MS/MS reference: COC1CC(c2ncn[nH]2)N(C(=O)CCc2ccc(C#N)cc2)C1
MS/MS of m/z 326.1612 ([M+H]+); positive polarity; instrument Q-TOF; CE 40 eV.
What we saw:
| m/e | Int. | assignment |
| ---: | ---: | ---: |
| 70.041 | 29 | C2H4N3+ |
| 96.057 | 14 | C4H6N3+ |
| 100.076 | 50 | C5H10NO+ |
| 103.055 | 18 | C8H7+ |
| 120.056 | 72 | C6H6N3+ |
| 130.066 | 74 | C9H8N+ |
| 137.083 | 80 | C6H9N4+ |
| 169.109 | 100 | C7H13N4O+ |
